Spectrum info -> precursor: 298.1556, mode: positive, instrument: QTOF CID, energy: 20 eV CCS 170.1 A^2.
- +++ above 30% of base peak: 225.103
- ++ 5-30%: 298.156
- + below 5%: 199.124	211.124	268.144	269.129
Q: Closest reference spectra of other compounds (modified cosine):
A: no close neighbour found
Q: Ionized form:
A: [M+H]+
Q: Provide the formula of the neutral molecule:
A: C17H19N3O2
Q: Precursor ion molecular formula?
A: C17H20N3O2+
Q: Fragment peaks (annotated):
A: 225.103 C14H13N2O+
Q: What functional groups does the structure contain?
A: amide; benzene ring; pyrazole
Q: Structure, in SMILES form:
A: Cc1ccccc1-n1nc(C(=O)N2CCOC2)c2c1CCC2
